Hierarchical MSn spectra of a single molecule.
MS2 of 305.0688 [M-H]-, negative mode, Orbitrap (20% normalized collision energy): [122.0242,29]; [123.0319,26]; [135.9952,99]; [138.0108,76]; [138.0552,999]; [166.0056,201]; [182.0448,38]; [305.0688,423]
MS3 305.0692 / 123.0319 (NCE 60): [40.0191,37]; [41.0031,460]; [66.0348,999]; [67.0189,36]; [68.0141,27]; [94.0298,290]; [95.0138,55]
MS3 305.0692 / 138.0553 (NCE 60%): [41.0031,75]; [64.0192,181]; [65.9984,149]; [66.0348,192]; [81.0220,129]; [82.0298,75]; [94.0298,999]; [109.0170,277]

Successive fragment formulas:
C15H14ClN2O3-, minus C9H9ClNO gives C6H5NO2-
C15H14ClN2O3-, minus C8H6ClNO gives C7H8NO2-
formula	C15H15ClN2O3
smiles	COc1cn(C)c(C(=O)NCc2ccc(Cl)cc2)cc1=O
